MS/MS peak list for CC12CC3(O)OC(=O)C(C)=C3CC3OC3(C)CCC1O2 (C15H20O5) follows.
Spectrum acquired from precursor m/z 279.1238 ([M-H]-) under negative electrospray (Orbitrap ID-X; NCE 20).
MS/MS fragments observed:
57.0345, 126
71.0502, 123
73.0294, 65
83.0503, 69
99.0452, 45
123.0452, 102
123.0816, 88
125.0245, 440
126.0323, 1000
135.0817, 65
137.0972, 47
147.0816, 62
149.0609, 43
151.0765, 219
163.1129, 90
165.0921, 261
177.0921, 42
217.1229, 175
261.1121, 152
279.1224, 228
